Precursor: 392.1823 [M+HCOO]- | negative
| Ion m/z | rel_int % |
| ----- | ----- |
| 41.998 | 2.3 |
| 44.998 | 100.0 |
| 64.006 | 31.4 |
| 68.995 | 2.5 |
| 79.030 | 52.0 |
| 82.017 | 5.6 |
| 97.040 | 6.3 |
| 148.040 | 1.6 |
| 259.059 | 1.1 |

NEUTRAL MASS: 347.1845
CANDIDATE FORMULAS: C18H25N3O4 (-1.2 ppm), C19H26FN3S (+2.7 ppm), C11H25N9O2S (-3.2 ppm), C13H28F3N3O2S (-3.8 ppm); 19 CHNOPSFCl formulas within 5 ppm
FORMULA: C18H25N3O4
PRECURSOR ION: C19H26N3O6-
SMILES: CCCCOc1ccc(C(C)NC(=O)c2cc(=O)[nH]n2C)cc1OC
INSTRUMENT: Orbitrap ID-X
COLLISION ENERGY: NCE 60%
